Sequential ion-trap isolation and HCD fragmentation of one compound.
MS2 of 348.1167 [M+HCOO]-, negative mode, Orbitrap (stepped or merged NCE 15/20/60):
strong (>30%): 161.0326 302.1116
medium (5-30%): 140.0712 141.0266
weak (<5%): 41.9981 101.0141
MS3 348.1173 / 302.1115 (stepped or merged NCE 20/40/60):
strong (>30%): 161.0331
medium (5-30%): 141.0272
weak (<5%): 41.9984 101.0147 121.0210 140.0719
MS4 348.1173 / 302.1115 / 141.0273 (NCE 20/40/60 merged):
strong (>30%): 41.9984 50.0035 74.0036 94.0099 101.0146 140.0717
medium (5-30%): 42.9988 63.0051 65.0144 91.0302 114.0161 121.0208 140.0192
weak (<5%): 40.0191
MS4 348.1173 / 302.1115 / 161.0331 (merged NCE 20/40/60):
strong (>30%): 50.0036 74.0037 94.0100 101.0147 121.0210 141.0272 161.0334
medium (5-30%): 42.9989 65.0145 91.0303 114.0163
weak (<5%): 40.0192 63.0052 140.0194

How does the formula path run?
C14H17F3N3O4-, minus CH2O2 gives C13H15F3N3O2-, minus C7H12FNO2 gives C6H3F2N2-
C14H17F3N3O4-, minus CH2O2 gives C13H15F3N3O2-, minus C7H11NO2 gives C6H4F3N2-
{"formula": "C13H16F3N3O2", "smiles": "O=C(Nc1ccc(C(F)(F)F)nc1)NC1(CO)CCCC1"}
